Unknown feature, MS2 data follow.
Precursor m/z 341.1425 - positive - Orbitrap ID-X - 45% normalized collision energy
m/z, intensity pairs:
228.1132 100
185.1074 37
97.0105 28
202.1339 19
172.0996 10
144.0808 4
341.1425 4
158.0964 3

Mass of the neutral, [M+H]+ basis: 341.1425 - 1.0073 = 340.1352 Da
Within 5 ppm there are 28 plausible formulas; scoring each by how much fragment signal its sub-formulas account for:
C15H18F2N4O3 +1.5 ppm, 86%
C18H20N4OS -1.6 ppm, 100%
C10H22ClFN8S -2.5 ppm, 98%
C18H17FN4O2 +4.9 ppm, 86%
Most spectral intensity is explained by C18H20N4OS; it sits at -1.6 ppm with RDBE 11.
Formulas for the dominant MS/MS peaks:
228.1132 C13H14N3O+, loss of C5H7NS
202.1339 C12H16N3+, loss of C6H5NOS
185.1074 C12H13N2+, loss of C6H8N2OS
172.0996 C11H12N2+, loss of C7H9N2OS
97.0105 C5H5S+, loss of C13H16N4O
Bond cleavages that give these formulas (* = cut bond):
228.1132 *C(=O)NCCc1ccc(-c2ccnn2C)cc1
202.1339 *NCCc1ccc(-c2ccnn2C)cc1
185.1074 *CCc1ccc(-c2ccnn2C)cc1
172.0996 *Cc1ccc(-c2ccnn2C)cc1
Our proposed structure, Cn1nccc1-c1ccc(CCNC(=O)NCc2cccs2)cc1, matches the formula C18H20N4OS.
